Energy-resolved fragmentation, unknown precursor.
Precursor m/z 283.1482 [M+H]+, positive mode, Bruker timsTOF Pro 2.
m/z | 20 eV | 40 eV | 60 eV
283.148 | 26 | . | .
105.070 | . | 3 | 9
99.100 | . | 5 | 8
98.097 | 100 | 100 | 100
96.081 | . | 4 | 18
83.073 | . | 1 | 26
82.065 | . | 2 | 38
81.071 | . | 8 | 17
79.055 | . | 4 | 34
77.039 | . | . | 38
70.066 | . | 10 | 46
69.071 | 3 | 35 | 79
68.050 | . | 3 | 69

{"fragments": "98.097 C6H12N+, 96.081 C6H10N+, 83.073 C5H9N+, 82.065 C5H8N+, 81.071 C6H9+, 79.055 C6H7+, 77.039 C6H5+, 70.066 C4H8N+", "formula": "C14H22N2O2S", "smiles": "CCc1ccccc1S(=O)(=O)NC1CCNCC1C"}
